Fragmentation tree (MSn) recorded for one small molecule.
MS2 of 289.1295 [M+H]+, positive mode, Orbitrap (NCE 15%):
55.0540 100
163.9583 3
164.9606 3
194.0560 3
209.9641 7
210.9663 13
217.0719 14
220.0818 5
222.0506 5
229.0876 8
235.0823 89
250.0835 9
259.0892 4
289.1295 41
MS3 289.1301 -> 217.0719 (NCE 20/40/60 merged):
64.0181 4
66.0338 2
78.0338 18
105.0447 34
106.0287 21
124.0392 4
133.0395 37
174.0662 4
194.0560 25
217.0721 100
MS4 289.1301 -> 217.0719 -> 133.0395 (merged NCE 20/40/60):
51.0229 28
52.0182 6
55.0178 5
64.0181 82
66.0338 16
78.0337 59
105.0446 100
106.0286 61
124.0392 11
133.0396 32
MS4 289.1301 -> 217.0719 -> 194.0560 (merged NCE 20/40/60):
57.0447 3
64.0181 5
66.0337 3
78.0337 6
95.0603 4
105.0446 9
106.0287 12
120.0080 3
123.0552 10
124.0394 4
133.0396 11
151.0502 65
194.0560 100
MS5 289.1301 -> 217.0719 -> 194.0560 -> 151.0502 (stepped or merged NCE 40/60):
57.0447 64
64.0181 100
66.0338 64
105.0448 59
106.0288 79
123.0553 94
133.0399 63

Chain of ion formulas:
C14H17N4O3+ -(C4H8O)-> C10H9N4O2+
Anyone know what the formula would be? C14H16N4O3
Structure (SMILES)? CN(CC1CC1)C(=O)c1ccc2c(=O)[nH]c(=O)n(C)c2n1
